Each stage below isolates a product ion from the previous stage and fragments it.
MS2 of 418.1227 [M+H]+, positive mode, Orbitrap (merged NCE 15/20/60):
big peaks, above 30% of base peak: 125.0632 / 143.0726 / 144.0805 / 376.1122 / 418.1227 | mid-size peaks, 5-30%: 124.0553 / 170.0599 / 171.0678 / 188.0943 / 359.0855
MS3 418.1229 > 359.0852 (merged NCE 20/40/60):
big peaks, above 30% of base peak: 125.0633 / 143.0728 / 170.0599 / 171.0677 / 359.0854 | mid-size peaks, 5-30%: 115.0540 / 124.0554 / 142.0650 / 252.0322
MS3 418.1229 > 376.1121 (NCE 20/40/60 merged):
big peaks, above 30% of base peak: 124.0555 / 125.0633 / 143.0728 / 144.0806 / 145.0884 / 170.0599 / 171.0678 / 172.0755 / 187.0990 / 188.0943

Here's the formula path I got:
C20H21FN3O4S+ -(C2H5NO)-> C18H16FN2O3S+
C20H21FN3O4S+ -(C2H2O)-> C18H19FN3O3S+
- What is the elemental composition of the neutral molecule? C20H20FN3O4S
- SMILES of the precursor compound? CC(=O)Nc1onc(C)c1-c1ccc(C)c(S(=O)(=O)Nc2ccc(F)cc2C)c1
- Putative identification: N-(4-{3-[(4-FLUORO-2-METHYLPHENYL)SULFAMOYL]-4-METHYLPHENYL}-3-METHYL-1,2-OXAZOL-5-YL)ACETAMIDE
